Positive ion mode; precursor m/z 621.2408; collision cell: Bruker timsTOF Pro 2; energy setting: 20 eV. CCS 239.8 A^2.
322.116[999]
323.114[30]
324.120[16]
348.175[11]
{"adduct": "[2M+Na]+", "formula": "C16H17N3O3", "fragments": "322.116 C16H17N3NaO3+"}
